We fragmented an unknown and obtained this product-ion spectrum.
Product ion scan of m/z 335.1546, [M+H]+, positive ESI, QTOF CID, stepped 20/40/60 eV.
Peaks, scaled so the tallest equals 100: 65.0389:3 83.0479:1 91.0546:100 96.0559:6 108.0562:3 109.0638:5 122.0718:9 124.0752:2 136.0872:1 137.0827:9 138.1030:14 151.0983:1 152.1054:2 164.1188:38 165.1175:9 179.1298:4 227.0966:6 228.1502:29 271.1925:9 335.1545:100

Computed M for [M+H]+: 335.1546 - 1.0073 = 334.1473
Of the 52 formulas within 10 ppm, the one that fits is C16H22N4O2S (+2.9 ppm, RDBE 8).
Given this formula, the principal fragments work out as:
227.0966 C9H15N4OS+, loss of C7H8O
179.1298 C9H15N4+, loss of C7H8O2S
164.1188 C9H14N3+, loss of C7H9NO2S
138.1030 C7H12N3+, loss of C9H11NO2S
137.0827 C6H9N4+, loss of C10H14O2S
122.0718 C6H8N3+, loss of C10H15NO2S
108.0562 C5H6N3+, loss of C11H17NO2S
96.0559 C4H6N3+, loss of C12H17NO2S
91.0546 C7H7+, loss of C9H16N4O2S; benzyl/tropylium
Identification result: 1-phenyl-N-(1-{5H,6H,7H,8H,9H-[1,2,4]triazolo[4,3-a]azepin-3-yl}ethyl)methanesulfonamide (C16H22N4O2S) with SMILES CC(NS(=O)(=O)Cc1ccccc1)c1nnc2n1CCCCC2.
